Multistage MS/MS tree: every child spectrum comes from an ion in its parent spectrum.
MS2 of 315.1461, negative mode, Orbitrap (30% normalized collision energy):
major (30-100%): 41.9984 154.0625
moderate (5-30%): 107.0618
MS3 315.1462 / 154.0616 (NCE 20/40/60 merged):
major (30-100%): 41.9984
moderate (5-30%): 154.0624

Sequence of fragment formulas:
C16H19N4O3-, minus C10H11NO gives C6H8N3O2-
adduct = [M-H]-
formula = C16H20N4O3
smiles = CCc1ccc(NC(=O)NCc2cn(C)c(=O)[nH]c2=O)cc1C
